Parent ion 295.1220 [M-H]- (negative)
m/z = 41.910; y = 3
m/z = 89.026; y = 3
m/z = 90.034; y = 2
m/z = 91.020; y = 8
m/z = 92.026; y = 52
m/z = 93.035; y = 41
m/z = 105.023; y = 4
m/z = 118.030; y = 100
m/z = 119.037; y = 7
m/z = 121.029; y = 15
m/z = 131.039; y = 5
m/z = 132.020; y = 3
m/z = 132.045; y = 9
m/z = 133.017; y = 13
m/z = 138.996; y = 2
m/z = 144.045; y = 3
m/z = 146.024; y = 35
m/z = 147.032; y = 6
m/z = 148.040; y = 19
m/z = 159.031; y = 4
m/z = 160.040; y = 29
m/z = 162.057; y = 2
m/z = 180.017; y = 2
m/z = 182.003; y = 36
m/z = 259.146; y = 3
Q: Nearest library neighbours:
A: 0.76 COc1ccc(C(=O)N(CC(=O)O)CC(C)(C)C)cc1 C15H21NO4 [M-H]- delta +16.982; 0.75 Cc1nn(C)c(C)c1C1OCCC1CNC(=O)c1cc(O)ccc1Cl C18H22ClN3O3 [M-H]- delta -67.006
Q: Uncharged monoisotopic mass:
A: 296.1292
Q: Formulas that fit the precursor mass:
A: C15H21ClN2O2 (+0.4 ppm), C11H22FN2O4P (-2.9 ppm), C13H17F5N2 (-6.5 ppm), C8H17F5N4O2 (+7.1 ppm); 28 CHNOPSFCl formulas within 10 ppm
Q: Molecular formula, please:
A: C15H21ClN2O2
Q: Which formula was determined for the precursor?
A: C15H20ClN2O2-
Q: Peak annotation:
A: 182.003 C8H5ClNO2-; 160.040 C9H6NO2-; 148.040 C8H6NO2-; 146.024 C8H4NO2-; 132.045 C8H6NO-; 121.029 C7H5O2-; 118.030 C7H4NO-; 93.035 C6H5O-
Q: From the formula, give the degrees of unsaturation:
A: 6
Q: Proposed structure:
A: Clc1ccc(O)cc1C(=O)NCCN1CCCCCC1
Q: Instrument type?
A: Bruker timsTOF Pro 2
Q: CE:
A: 60 eV
Q: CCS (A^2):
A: 176.9
